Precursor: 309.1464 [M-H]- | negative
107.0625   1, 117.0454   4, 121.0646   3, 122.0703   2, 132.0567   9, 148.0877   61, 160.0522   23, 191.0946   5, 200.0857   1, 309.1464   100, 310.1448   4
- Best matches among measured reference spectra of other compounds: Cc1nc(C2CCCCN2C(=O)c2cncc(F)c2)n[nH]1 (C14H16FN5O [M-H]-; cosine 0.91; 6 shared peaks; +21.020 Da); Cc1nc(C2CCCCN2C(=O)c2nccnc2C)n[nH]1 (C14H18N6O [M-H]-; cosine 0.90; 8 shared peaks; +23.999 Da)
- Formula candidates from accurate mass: C16H18N6O (-1.7 ppm), C15H25ClF2O2 (+8.3 ppm), C14H25F2O3P (+8.8 ppm); 29 CHNOPSFCl formulas within 10 ppm
- Neutral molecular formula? C16H18N6O
- What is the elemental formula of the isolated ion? C16H17N6O-
- Structure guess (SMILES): Cc1nc(C2CCCCN2C(=O)c2ccc(C#N)c(C)n2)n[nH]1
- Which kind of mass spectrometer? Bruker timsTOF Pro 2
- CE: 20/40/60 eV combined
- Collision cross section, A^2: 184.6
